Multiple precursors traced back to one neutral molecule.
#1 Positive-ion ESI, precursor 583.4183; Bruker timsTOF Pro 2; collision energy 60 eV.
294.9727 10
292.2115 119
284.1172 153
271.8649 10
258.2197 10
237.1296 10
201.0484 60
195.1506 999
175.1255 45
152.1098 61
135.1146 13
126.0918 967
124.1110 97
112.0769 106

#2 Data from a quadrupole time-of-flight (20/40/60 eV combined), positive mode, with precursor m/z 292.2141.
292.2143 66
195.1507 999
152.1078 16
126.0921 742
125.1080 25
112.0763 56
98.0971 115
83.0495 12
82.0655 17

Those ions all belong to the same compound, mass 291.2055 from 583.4183 as [2M+H]+, 291.2068 from 292.2141 as [M+H]+.
- Suggest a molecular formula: C15H25N5O
- Identify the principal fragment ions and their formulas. from the [M+H]+ precursor, 195.1507 C11H19N2O+; 126.0921 C7H12NO+; 112.0763 C6H10NO+; 98.0971 C6H12N+
- Structure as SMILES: CCc1nncn1CCNC(=O)C1CCCNC1C1CC1
